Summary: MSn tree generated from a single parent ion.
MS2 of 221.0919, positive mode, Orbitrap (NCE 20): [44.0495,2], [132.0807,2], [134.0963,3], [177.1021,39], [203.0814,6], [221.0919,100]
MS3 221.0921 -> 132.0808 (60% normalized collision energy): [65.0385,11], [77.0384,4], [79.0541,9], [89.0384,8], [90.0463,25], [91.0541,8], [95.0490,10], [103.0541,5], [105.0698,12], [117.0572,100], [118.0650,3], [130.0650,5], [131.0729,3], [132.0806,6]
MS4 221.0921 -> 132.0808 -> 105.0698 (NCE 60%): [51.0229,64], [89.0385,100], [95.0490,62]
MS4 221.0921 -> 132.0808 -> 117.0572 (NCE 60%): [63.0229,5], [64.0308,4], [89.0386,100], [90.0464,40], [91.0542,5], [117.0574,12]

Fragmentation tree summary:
C11H13N2O3+ -(C2H3NO3)-> C9H10N+ -(CHN)-> C8H9+
C11H13N2O3+ -(C2H3NO3)-> C9H10N+ -(CH3)-> C8H7N+
1. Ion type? [M+H]+
2. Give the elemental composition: C11H12N2O3
3. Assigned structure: Cc1cc(C(=O)O)ccc1N1CCNC1=O
